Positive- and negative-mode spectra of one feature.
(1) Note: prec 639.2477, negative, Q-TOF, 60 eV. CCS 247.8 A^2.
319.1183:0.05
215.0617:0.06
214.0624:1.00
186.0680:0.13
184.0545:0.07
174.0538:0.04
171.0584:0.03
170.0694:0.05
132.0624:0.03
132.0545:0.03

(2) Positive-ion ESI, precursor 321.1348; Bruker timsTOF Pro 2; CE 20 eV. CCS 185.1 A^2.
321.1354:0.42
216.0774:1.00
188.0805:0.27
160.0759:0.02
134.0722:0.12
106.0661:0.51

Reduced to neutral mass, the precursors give 320.1275 from 639.2477 as [2M-H]-, 320.1275 from 321.1348 as [M+H]+.
- Identify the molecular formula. C18H16N4O2
- Fragment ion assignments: from the [2M-H]- precursor, 319.1183 C18H15N4O2-, 214.0624 C11H8N3O2-, 186.0680 C10H8N3O-, 171.0584 C10H7N2O-
- Enter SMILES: O=C(Nc1ccc2c[nH]nc2c1)C1CC(=O)N(c2ccccc2)C1
